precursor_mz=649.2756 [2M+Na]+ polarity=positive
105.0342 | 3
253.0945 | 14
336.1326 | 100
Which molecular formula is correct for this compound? C17H19N3O3
Formula, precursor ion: C34H38N6NaO6+
Annotated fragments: 336.1326 C17H19N3NaO3+, 253.0945 C13H14N2NaO2+, 105.0342 C7H5O+
IHD? 10
Canonical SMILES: Cc1cc(C(=O)NC2CCCN(C(=O)c3ccccc3)C2)no1
MS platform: Bruker timsTOF Pro 2
Collision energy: 60 eV
Collision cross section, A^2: 254.3
